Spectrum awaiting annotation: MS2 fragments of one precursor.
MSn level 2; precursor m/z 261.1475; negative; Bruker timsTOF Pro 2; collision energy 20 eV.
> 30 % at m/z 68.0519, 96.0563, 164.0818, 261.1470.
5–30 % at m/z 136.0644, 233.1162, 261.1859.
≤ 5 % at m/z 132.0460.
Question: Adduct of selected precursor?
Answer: [M-H]-
Question: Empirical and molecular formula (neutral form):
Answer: C12H18N6O
Question: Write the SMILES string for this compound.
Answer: CCn1nncc1C(=O)NC(C)c1cn(C)nc1C
